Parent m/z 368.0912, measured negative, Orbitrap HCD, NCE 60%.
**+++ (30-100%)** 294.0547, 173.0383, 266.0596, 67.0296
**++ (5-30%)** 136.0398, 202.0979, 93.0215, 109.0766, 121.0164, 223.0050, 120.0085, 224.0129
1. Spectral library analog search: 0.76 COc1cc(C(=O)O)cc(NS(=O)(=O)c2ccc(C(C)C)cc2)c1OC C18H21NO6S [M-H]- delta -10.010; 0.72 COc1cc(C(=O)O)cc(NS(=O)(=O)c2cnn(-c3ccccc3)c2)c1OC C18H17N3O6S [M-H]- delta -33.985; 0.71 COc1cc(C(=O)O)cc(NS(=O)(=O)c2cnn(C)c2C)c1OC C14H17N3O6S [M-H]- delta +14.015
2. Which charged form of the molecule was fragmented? [M-H]-
3. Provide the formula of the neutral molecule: C15H19N3O6S
4. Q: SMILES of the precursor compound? COc1cc(C(=O)O)cc(NS(=O)(=O)c2cnn(C(C)C)c2)c1OC
